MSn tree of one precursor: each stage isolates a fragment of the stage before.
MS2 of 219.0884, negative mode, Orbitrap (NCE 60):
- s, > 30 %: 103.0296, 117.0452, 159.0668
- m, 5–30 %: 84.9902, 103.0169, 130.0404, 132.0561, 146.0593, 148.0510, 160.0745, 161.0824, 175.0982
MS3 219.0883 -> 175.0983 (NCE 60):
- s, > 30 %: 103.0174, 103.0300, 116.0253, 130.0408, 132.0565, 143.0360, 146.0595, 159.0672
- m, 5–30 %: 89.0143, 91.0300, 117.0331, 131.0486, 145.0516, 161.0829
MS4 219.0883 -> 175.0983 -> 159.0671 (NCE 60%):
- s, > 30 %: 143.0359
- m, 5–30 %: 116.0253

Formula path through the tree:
C10H11N4O2- -(CO2)-> C9H11N4- -(CH4)-> C8H7N4-
- What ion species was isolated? [M-H]-
- Elemental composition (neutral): C10H12N4O2
- Proposed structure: n1cnc(N(C)C)c2cc(C(=O)O)n(C)c12
- Library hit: 4-(dimethylamino)-7-methyl-7H-pyrrolo[2,3-d]pyrimidine-6-carboxylic acid
